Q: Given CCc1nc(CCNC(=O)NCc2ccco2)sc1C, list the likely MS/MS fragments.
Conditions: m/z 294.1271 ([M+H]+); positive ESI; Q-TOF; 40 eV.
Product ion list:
81.0340	10
101.0424	3
139.0456	8
141.0611	18
142.0690	21
154.0692	100
156.0658	5
171.0955	2
197.0751	39
199.0725	3
Ion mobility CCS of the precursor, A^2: 168.1
